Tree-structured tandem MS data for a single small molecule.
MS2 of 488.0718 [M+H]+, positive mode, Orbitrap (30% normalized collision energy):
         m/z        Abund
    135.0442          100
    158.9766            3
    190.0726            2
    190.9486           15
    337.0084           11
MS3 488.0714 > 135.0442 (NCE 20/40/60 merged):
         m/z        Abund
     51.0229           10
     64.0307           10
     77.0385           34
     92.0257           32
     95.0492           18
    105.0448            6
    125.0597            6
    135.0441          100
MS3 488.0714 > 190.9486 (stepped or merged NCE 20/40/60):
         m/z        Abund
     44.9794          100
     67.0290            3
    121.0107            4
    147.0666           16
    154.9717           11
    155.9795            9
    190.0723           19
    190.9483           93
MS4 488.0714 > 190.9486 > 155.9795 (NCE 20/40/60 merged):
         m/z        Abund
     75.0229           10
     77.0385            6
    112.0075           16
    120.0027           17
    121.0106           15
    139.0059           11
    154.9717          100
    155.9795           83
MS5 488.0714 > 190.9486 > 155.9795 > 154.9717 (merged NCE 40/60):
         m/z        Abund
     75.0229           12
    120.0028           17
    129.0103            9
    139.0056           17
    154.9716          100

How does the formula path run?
C22H20Cl2N5O2S+ -(C14H13Cl2N5S)-> C8H7O2+
C22H20Cl2N5O2S+ -(C15H15N5O2)-> C7H5Cl2S+ -(Cl)-> C7H5ClS+ -(H)-> C7H4ClS+
{"formula": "C22H19Cl2N5O2S", "smiles": "COc1ccc(C(=O)NCCc2nnc3ccc(SCc4ccc(Cl)cc4Cl)nn23)cc1"}
